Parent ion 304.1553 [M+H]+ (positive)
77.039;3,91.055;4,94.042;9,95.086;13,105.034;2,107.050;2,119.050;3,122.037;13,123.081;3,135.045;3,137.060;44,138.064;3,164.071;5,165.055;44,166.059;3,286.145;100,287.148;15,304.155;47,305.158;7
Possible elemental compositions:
C10H21N7O2S (+0.9 ppm), C8H23FN5O4P (+2.8 ppm), C17H21NO4 (+3.2 ppm), C12H22ClN5O2 (+6.0 ppm), C17H22ClN3 (-7.3 ppm); 23 CHNOPSFCl formulas within 10 ppm
From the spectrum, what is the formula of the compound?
C17H21NO4
Which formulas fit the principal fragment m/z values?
286.145 C17H20NO3+; 165.055 C9H9O3+; 137.060 C8H9O2+
Which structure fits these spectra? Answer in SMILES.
C(=O)(NCc1ccc(C(=O)O)c(OC)c1)C1CC2CCC1C2
What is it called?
4-[({bicyclo[2.2.1]heptan-2-yl}formamido)methyl]-2-methoxybenzoic acid
MS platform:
Bruker timsTOF Pro 2
Energy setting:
stepped 20/40/60 eV
CCS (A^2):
178.2
